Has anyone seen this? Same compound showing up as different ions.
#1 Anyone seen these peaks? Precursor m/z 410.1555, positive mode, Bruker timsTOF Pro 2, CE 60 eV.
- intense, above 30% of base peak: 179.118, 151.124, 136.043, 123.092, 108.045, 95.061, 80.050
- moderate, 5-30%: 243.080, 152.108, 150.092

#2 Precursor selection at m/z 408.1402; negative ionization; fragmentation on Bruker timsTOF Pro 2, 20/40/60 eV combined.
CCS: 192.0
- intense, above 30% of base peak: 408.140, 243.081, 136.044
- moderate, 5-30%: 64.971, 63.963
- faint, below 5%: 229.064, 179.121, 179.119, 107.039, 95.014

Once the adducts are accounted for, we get 409.1482 from 410.1555 as [M+H]+, 409.1475 from 408.1402 as [M-H]-.
Q: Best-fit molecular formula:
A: C19H24FN3O4S
Q: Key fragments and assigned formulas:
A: from the [M-H]- precursor, 243.081 C10H15N2O3S-, 229.064 C9H13N2O3S-, 136.044 C4H10NO2S-, 64.971 HO2S-, 63.963 O2S-
Q: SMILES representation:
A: CCN(CC)S(=O)(=O)c1ccc(=O)n(CC(=O)NCCc2ccc(F)cc2)c1
